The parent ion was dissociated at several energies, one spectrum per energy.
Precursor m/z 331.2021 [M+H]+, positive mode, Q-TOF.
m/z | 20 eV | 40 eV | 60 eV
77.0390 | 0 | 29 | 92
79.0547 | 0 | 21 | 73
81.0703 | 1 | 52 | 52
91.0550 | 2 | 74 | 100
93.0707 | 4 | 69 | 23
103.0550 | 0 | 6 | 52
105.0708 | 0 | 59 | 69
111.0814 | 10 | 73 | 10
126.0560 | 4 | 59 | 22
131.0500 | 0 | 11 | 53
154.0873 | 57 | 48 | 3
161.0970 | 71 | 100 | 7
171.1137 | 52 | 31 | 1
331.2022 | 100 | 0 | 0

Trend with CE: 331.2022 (C19H27N2O3+) dominant early, 91.0550 (C7H7+) dominant late.
Note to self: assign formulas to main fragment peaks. 171.1137 C8H15N2O2+, 161.0970 C11H13O+, 154.0873 C8H12NO2+, 131.0500 C9H7O+, 126.0560 C6H8NO2+, 111.0814 C7H11O+, 105.0708 C8H9+, 103.0550 C8H7+. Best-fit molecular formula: C19H26N2O3. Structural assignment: COc1ccccc1C1(CNC(=O)N2CCC3(CCOC3)C2)CC1. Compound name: N-{[1-(2-methoxyphenyl)cyclopropyl]methyl}-2-oxa-7-azaspiro[4.4]nonane-7-carboxamide.
